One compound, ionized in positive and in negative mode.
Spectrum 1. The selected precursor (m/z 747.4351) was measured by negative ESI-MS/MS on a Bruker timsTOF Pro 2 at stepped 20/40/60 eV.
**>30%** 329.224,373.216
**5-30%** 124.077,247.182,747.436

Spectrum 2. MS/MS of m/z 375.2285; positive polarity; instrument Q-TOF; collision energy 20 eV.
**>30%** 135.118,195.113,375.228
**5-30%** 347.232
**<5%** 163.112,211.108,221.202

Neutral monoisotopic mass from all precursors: 374.2212 from 747.4351 as [2M-H]-; 374.2212 from 375.2285 as [M+H]+.
Elemental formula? C21H30N2O4. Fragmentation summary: from the [M+H]+ precursor, 347.232 C20H31N2O3+, 221.202 C14H25N2+, 211.108 C10H15N2O3+, 195.113 C10H15N2O2+, 135.118 C10H15+. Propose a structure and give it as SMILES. O=C(N1CCN(C(=O)C2(C(=O)O)CCC2)CC1)C12CC3CC(CC(C3)C1)C2.
